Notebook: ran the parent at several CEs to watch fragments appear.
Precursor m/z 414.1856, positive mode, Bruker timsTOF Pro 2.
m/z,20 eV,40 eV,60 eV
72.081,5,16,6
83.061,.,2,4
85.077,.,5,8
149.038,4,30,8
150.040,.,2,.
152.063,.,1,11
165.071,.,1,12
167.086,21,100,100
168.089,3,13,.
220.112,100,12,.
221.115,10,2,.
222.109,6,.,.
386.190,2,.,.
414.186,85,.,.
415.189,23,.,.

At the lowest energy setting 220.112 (C16H14N+) is the base peak; at the highest, 167.086 (C13H11+) is.
Which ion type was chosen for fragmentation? [M+H]+. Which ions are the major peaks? 220.112 C16H14N+; 167.086 C13H11+; 165.071 C13H9+; 152.063 C12H8+; 72.081 C4H10N+. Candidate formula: C22H27N3O3S. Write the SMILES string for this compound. O=C(Cc1ccc(-c2ccccc2)cc1)N1CCN(S(=O)(=O)N2CCCC2)CC1.
